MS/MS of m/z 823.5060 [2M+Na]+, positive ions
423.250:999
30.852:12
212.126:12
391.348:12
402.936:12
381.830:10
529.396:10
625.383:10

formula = C21H32N6O2
precursor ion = C42H64N12NaO4+
rdbe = 9
instrument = Bruker timsTOF Pro 2
collision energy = 60 eV
ccs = 274.7
